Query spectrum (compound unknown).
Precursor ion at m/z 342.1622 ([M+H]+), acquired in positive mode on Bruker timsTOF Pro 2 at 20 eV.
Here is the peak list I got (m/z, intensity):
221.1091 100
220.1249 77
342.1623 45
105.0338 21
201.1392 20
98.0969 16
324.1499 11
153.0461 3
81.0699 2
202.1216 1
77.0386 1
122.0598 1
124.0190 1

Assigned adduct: [M+H]+. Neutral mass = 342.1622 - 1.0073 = 341.1549 Da.
Formula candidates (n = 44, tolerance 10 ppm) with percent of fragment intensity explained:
C16H21F2N3O3 -0.5 ppm, 100%
C21H24ClNO +0.8 ppm, 100%
C19H20FN3O2 +2.8 ppm, 100%
C22H19N3O +6.2 ppm, 100%
Fragment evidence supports C19H20FN3O2 and C22H19N3O equally; accepted formula C19H20FN3O2 at +2.8 ppm with RDBE 11.
My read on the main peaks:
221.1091 C12H14FN2O+, loss of C7H7NO
220.1249 C12H15FN3+, loss of C7H6O2
201.1392 C13H17N2+, loss of C6H4FNO2
105.0338 C7H5O+, loss of C12H16FN3O; benzoyl
98.0969 C6H12N+, loss of C13H9FN2O2
Correct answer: O=C(NCC1CCCCN1C(=O)c1ccncc1F)c1ccccc1 with formula C19H20FN3O2
